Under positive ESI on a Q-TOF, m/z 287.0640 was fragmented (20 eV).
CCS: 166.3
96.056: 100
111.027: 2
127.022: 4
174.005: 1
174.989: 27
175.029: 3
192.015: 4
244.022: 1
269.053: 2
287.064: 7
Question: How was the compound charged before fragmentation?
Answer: [M+H]+
Question: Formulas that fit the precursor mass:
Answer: C10H14N4O2S2 (+3.2 ppm), C9H19ClN2O2S2 (-3.2 ppm), C9H10N4O7 (+6.2 ppm), C20H11Cl (+6.3 ppm); 47 CHNOPSFCl formulas within 10 ppm
Question: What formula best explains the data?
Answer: C10H14N4O2S2
Question: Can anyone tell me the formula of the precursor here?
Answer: C10H15N4O2S2+
Question: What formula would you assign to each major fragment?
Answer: 192.015 C6H10NO2S2+, 175.029 C4H7N4O2S+, 174.989 C6H7O2S2+, 96.056 C4H6N3+
Question: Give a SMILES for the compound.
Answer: c1(C(C)NS(=O)(=O)c2cc(C)c(C)s2)nc[nH]n1
